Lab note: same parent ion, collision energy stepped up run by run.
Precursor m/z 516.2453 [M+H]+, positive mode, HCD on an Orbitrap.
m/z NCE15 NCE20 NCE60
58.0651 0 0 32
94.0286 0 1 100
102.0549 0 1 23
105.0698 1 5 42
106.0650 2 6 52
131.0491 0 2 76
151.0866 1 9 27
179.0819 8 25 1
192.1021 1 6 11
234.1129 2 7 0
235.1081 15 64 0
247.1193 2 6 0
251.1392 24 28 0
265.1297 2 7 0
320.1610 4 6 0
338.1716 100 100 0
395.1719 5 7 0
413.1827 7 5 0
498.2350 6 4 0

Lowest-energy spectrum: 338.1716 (C16H24N3O5+) on top. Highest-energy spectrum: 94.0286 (C5H4NO+) on top.
Formula: C25H33N5O7
Smiles: N(C(=O)c1ccc[nH]1)C(CC)C(=O)NC(CO)C(=O)NC(CC(=O)NC(CC)C(=O)O)c1ccccc1
Name: Asterinin D
Main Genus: Aster
